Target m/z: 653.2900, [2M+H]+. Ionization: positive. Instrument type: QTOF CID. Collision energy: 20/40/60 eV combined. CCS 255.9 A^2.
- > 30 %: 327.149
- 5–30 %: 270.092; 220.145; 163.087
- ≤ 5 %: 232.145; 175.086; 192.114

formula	C14H22N4O3S
rdbe	6
smiles	Cn1ccnc1C1C(CNS(C)(=O)=O)CCC(=O)N1C1CC1
